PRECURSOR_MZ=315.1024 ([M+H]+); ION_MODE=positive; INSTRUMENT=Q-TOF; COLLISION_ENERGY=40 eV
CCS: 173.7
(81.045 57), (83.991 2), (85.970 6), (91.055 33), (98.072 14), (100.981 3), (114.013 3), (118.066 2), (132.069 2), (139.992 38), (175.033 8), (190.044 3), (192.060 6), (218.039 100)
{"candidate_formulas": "C14H14N6OS (+0.5 ppm), C9H17F2N4O4P (-1.4 ppm), C13H15F5O3 (+3.1 ppm); 59 CHNOPSFCl formulas within 10 ppm", "formula": "C14H14N6OS", "diagnostic_ions": "91.055 = benzyl/tropylium", "smiles": "N(C(=O)NCc1cc[nH]n1)c1nnc(Cc2ccccc2)s1"}
